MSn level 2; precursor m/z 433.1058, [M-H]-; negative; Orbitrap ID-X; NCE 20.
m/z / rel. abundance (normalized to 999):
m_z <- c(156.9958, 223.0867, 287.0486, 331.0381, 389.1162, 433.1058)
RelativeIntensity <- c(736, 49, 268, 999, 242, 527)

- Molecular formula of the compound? C20H22N2O7S
- Which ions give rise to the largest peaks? 389.1162 C19H21N2O5S-, 331.0381 C15H11N2O5S-, 287.0486 C14H11N2O3S-, 156.9958 C6H5O3S-
- From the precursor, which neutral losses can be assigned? CO2 (carbon dioxide) to 389.1162
- functional_groups: carboxylic acid, ester, amide, aniline nitrogen, sulfonamide, benzene ring
- Name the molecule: Sivelestat
- SMILES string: CC(C)(C)C(=O)Oc1ccc(S(=O)(=O)Nc2ccccc2C(=O)NCC(=O)O)cc1
